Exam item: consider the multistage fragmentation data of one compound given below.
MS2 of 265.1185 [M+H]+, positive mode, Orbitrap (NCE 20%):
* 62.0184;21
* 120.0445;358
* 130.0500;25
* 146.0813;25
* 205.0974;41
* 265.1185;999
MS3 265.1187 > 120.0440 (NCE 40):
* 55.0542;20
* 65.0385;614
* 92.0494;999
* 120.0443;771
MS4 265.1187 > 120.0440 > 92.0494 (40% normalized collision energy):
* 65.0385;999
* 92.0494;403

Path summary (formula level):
C13H17N2O4+ -(C6H11NO3)-> C7H6NO+ -(CO)-> C6H6N+
Question: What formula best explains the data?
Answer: C13H16N2O4
Question: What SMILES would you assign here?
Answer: c1cnccc1CC(=O)N1CCOCC1CC(=O)O
